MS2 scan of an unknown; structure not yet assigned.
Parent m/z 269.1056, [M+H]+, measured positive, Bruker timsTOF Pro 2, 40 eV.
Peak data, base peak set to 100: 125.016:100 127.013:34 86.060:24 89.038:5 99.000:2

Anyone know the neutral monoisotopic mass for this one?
268.0979
Best-matching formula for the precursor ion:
C13H18ClN2O2+
The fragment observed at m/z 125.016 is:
C7H6Cl+
Identify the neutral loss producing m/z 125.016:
C6H12N2O2
Marker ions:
125.016 = chlorobenzyl
Formula:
C13H17ClN2O2
Detected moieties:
amide, secondary amine, benzene ring, morpholine, aryl chloride
Propose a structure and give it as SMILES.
CN(Cc1ccccc1Cl)C(=O)C1CNCCO1
